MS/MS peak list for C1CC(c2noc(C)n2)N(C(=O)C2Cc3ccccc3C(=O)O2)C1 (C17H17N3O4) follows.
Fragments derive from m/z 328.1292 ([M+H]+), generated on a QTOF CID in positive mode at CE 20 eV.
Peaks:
70.0653 38 | 119.0499 13 | 140.0823 7 | 147.0446 39 | 154.0977 6 | 175.0395 10 | 244.0973 100 | 268.1091 5 | 328.1287 21
CCS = 170.7
